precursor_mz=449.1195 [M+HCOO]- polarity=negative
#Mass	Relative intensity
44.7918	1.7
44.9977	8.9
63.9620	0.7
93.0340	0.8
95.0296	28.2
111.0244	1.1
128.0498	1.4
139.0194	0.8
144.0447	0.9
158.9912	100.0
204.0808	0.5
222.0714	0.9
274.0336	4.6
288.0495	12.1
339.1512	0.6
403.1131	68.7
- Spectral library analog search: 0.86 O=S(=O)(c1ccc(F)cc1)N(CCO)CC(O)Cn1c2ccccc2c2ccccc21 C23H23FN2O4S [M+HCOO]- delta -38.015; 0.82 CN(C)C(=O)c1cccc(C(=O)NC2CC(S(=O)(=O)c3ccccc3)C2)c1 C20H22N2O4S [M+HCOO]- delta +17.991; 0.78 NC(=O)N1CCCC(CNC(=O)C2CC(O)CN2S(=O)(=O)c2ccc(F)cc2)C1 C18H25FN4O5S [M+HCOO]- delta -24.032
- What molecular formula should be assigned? C20H21FN2O4S
- Structural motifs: amide; sulfone; methoxy; benzene ring; indole; aryl fluoride
- SMILES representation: COCCCNC(=O)Cn1cc(S(=O)(=O)c2ccc(F)cc2)c2ccccc21
- MS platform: Orbitrap ID-X
- Which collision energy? stepped or merged NCE 15/20/60
